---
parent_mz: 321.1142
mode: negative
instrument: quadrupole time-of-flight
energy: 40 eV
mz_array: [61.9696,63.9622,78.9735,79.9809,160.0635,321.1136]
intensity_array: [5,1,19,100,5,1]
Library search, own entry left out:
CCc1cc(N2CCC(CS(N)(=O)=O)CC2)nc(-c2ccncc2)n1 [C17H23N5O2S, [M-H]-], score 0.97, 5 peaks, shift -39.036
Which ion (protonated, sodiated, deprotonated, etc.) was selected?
[M-H]-
What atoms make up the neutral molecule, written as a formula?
C13H18N6O2S
Best-matching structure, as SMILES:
NS(=O)(=O)CC1CCN(c2cncc(-n3cccn3)n2)CC1
